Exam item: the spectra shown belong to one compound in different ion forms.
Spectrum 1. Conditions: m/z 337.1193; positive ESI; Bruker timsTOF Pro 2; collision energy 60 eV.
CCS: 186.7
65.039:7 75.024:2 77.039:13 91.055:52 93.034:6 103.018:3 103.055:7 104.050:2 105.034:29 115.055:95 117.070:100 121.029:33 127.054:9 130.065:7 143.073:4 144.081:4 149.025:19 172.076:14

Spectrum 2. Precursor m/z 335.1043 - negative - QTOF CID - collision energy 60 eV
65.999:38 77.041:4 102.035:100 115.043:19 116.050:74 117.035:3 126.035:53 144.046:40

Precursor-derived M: 336.1120 from 337.1193 as [M+H]+, 336.1116 from 335.1043 as [M-H]-.
Question: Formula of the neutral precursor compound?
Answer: C19H16N2O4
Question: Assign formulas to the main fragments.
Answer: from the [M+H]+ precursor, 172.076 C11H10NO+; 149.025 C8H5O3+; 121.029 C7H5O2+; 105.034 C7H5O+; 91.055 C7H7+
Question: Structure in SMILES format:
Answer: CC(NC(=O)c1cccc(C(=O)O)c1)c1ncc(-c2ccccc2)o1
Question: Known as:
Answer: 3-{[1-(5-phenyl-1,3-oxazol-2-yl)ethyl]carbamoyl}benzoic acid
